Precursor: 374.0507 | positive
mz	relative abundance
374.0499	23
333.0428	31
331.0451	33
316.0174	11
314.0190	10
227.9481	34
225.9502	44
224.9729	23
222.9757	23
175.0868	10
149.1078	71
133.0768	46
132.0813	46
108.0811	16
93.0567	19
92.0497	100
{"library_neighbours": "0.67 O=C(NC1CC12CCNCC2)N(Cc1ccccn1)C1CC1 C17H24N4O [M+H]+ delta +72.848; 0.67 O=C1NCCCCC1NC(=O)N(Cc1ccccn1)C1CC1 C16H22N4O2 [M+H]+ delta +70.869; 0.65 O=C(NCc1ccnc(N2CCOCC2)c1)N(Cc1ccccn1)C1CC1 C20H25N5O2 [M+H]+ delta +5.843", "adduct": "[M+H]+", "formula": "C17H16BrN3O2", "smiles": "CC12CC(NC(=O)N1Cc1cccnc1)c1cccc(Br)c1O2", "instrument": "Bruker timsTOF Pro 2", "collision_energy": "40 eV", "ccs": "169.8"}
